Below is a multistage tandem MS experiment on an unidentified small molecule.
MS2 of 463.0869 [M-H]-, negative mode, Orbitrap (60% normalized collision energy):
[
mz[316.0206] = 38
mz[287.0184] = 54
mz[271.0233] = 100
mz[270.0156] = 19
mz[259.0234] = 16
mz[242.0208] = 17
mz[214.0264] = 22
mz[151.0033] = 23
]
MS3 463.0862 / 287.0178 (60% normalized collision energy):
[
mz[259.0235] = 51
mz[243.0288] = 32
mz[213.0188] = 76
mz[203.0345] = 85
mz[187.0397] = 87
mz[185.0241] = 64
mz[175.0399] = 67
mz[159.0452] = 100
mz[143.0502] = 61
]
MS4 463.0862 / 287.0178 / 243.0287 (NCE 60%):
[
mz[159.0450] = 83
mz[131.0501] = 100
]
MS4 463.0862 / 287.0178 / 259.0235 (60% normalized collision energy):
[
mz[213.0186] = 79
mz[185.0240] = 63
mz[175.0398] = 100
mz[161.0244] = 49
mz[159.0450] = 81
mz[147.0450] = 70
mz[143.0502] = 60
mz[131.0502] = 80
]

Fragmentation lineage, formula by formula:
C21H19O12-, minus C7H12O5 gives C14H7O7-, minus CO2 gives C13H7O5-
C21H19O12-, minus C7H12O5 gives C14H7O7-, minus CO gives C13H7O6-
- Based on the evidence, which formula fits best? C21H20O12
- Classification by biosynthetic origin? Shikimates and Phenylpropanoids / Flavonoids / Flavonols
- Title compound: Myricitrin
- Inferred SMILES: c1(=O)c(OC2OC(C)C(O)C(O)C2O)c(-c2cc(O)c(O)c(O)c2)oc2cc(O)cc(O)c12
- Known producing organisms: Morella rubra, Vicia faba, Nymphaea nouchali and 86 more
